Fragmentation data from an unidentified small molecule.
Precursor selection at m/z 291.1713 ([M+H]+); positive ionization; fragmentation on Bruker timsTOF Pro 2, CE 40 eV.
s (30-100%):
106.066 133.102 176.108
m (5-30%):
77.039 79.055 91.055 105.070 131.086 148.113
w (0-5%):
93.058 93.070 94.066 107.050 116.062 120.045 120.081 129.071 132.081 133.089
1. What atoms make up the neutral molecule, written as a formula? C16H22N2O3
2. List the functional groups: amide; benzene ring
3. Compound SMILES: CC(C)C(=O)Nc1cccc(CNC(=O)C2CCOC2)c1
